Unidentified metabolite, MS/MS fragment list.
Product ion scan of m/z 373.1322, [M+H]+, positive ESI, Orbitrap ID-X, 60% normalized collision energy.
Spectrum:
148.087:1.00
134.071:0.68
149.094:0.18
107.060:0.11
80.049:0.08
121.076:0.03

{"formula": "C18H20N4O3S", "groups": "lactam, aniline nitrogen, sulfonamide, benzene ring, pyrimidine", "smiles": "Cc1ncc(NS(=O)(=O)c2ccc3c(c2)CCCC(=O)N3)c(C2CC2)n1"}
